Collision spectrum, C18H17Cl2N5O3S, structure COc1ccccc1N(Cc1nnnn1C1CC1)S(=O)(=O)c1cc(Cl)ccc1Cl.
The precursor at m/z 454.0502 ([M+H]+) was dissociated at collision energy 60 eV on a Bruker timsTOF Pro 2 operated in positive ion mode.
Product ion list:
```
- [91.0546,3] C7H7+
- [93.0340,6] C6H5O+
- [106.0657,15] C7H8N+
- [107.0497,4] C7H7O+
- [108.0814,3] C7H10N+
- [118.0655,4] C8H8N+
- [120.0449,100] C7H6NO+
- [121.0525,46]
- [134.0614,21] C8H8NO+
- [135.0679,15]
- [136.0762,47] C8H10NO+
- [147.0561,2]
```
